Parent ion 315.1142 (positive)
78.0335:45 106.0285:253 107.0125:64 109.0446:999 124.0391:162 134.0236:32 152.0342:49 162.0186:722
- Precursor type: [M+H]+
- Elemental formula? C17H15FN2O3
- Formula, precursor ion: C17H16FN2O3+
- Hydrogen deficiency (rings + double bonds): 11
- Resolved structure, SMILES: CC(CNC(=O)c1cccc2[nH]c(=O)oc12)c1cccc(F)c1
- Instrument: Orbitrap ID-X
- Energy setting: NCE 60
